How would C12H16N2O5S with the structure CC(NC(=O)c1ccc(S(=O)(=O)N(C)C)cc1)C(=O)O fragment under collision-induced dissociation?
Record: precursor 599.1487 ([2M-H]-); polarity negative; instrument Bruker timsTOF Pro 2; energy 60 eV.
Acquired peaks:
mass, I (%), ion
108.011, 5, C2H6NO2S-
139.998, 6, 
141.001, 11, C6H5O2S-
184.044, 100, C8H10NO2S-
255.079, 13, C11H15N2O3S-
